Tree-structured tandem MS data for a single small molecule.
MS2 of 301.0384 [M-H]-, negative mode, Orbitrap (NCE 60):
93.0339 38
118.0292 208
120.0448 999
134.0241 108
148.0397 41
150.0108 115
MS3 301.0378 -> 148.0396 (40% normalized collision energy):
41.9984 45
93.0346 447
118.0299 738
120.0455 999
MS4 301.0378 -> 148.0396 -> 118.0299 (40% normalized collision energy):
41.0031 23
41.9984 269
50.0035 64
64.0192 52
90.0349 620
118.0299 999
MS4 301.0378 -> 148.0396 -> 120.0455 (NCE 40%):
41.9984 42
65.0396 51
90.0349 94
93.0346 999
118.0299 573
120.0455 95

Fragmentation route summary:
C15H10ClN2O3- -(C7H4ClNO)-> C8H6NO2- -(CH2O)-> C7H4NO-
C15H10ClN2O3- -(C7H4ClNO)-> C8H6NO2- -(CO)-> C7H6NO-
{"formula": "C15H11ClN2O3", "class": "Benzoxazoles", "smiles": "c1cc(NC(=O)Cn2c(=O)oc3ccccc32)ccc1Cl", "name": "N-(4-Chloro-phenyl)-2-(2-oxo-benzooxazol-3-yl)-acetamide"}
